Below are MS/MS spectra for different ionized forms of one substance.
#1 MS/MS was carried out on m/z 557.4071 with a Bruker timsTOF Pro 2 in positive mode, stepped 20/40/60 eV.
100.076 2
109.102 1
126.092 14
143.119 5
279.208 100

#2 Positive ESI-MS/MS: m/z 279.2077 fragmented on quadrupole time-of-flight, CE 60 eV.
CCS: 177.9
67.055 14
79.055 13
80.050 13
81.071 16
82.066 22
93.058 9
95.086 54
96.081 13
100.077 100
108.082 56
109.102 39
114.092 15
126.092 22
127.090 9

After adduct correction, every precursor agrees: 278.1999 from 557.4071 as [2M+H]+; 278.2004 from 279.2077 as [M+H]+.
1. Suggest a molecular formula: C16H26N2O2
2. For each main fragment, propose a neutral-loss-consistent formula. from the [M+H]+ precursor, 126.092 C7H12NO+; 109.102 C8H13+; 108.082 C7H10N+; 100.077 C5H10NO+; 95.086 C7H11+
3. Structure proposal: O=C(CC1CC2CCC1C2)N1CC(N2CCC(O)C2)C1
